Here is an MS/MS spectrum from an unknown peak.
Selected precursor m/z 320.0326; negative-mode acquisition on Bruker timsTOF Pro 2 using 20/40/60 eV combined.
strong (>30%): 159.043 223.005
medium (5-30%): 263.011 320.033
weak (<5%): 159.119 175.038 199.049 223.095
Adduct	[M-H]-
Formula	C11H10F3N3O3S
Smiles	c1(S(=O)(=O)Nc2noc(C)n2)ccc(C)c(C(F)(F)F)c1
